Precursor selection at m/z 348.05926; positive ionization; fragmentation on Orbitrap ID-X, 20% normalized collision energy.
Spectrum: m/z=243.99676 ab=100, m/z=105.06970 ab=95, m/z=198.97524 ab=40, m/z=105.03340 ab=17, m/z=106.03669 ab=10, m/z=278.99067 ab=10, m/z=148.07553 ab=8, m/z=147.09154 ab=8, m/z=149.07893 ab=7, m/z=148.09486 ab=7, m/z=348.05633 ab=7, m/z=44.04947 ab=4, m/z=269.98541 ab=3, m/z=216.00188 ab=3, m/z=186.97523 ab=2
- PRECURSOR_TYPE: [M+H]+
- What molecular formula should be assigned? C17H18BrNO2
- In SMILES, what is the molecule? Cc1ccc(OCC(=O)NC(C)c2ccccc2)c(Br)c1
